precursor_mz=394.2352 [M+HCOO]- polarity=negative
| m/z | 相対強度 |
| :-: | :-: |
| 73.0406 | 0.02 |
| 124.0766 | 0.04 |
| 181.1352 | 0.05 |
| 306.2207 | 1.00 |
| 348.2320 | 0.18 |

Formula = C19H31N3O3
Precursor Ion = C20H32N3O5-
Smiles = C1CC(CNC(=O)C2CC23CCC3)CCC1CNC(=O)CNC(C)=O
Instrument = Bruker timsTOF Pro 2
Collision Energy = 40 eV
Ccs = 200.9
